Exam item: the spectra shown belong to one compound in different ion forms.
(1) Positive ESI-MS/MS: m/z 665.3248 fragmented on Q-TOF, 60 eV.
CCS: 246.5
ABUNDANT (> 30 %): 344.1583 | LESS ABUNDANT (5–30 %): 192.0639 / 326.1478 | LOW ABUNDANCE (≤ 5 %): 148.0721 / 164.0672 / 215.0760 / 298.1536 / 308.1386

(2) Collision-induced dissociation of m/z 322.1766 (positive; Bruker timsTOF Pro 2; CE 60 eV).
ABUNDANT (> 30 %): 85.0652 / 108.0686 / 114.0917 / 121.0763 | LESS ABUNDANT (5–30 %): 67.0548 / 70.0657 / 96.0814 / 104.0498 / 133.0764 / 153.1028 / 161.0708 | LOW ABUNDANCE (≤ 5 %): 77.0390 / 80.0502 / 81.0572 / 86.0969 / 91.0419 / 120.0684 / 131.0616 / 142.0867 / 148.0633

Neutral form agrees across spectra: 321.1678 from 665.3248 as [2M+Na]+; 321.1693 from 322.1766 as [M+H]+.
FORMULA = C16H23N3O4
FRAGMENTS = from the [2M+Na]+ precursor, 344.1583 C16H23N3NaO4+; 326.1478 C16H21N3NaO3+; 298.1536 C15H21N3NaO2+; 192.0639 C8H11NNaO3+
SMILES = COCCc1ccnc(NC(=O)CN2CCCCC(O)C2=O)c1
